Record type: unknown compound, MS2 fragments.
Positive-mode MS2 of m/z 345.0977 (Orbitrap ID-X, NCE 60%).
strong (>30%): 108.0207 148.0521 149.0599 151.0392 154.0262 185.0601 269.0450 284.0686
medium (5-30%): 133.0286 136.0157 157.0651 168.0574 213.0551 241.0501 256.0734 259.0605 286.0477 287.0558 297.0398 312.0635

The [M+H]+ assignment implies a neutral mass of 345.0977 - 1.0073 = 344.0904 Da.
48 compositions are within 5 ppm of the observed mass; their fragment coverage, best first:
C18H16O7 +2.4 ppm, 99%
C16H18F2O4S +3.0 ppm, 90%
C11H16N6O5S +0.4 ppm, 88%
C9H18FN4O7P +2.1 ppm, 85%
The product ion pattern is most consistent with C18H16O7 (mass error +2.4 ppm, RDBE 11).
Fragment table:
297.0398 C16H9O6+, loss of C2H8O
284.0686 C16H12O5+, loss of C2H5O2
269.0450 C15H9O5+, loss of C3H8O2
256.0734 C15H12O4+, loss of C3H5O3
149.0599 C9H9O2+, loss of C9H8O5
148.0521 C9H8O2+, loss of C9H9O5
108.0207 C6H4O2+, loss of C12H13O5
Candidate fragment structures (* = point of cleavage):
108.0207 *Oc1ccc(*)cc1O
Compound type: Phenylpropanoids and polyketides > Flavonoids > O-methylated flavonoids
What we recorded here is Eupatorin, with formula C18H16O7 and SMILES COc1ccc(-c2cc(=O)c3c(O)c(OC)c(OC)cc3o2)cc1O.
